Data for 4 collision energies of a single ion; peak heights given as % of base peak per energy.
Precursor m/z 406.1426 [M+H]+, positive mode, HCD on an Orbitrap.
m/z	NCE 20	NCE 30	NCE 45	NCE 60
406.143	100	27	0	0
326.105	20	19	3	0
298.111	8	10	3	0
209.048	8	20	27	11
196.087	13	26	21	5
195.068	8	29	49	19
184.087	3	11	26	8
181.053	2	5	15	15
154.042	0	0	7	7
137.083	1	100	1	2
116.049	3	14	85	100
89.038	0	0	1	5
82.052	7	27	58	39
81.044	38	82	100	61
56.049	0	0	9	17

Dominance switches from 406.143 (C22H21ClN5O+) to 116.049 (C8H6N+) across the collision energy range.
Q: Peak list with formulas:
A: 209.048 C10H10ClN2O+, 196.087 C12H10N3+, 195.068 C10H12ClN2+, 184.087 C11H10N3+, 181.053 C9H10ClN2+, 116.049 C8H6N+, 82.052 C4H6N2+, 81.044 C4H5N2+
Q: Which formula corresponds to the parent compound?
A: C22H20ClN5O
Q: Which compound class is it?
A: Diazinanes / Piperazines
Q: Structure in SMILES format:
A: N#Cc1ccc(Cn2cncc2CN2CCN(c3cccc(Cl)c3)C(=O)C2)cc1
